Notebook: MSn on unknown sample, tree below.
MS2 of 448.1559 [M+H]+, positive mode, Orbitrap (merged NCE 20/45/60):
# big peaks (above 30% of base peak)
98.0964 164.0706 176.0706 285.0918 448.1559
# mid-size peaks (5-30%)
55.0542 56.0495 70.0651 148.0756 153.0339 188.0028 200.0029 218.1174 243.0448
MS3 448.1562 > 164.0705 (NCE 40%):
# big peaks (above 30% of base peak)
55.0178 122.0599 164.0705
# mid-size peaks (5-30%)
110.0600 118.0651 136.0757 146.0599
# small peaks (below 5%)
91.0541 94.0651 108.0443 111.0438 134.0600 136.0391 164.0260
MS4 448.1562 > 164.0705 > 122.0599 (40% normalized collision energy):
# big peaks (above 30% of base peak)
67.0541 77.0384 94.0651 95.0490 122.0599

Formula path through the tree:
C23H28Cl2N3O2+ -(C14H18Cl2N2)-> C9H10NO2+ -(C2H2O)-> C7H8NO+
1. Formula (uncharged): C23H27Cl2N3O2
2. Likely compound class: Diazinanes / Piperazines
3. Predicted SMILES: O=C1CCc2ccc(OCCCCN3CCN(c4cccc(Cl)c4Cl)CC3)cc2N1
4. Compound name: Aripiprazole
